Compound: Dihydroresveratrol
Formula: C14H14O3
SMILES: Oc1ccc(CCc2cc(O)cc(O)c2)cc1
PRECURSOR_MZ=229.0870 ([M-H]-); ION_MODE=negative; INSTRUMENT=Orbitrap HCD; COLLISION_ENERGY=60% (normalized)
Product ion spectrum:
**MAJOR, above 30% of base peak** 81.0339
**MODERATE, 5-30%** 41.0028 / 122.0366 [C7H6O2-] / 123.0443
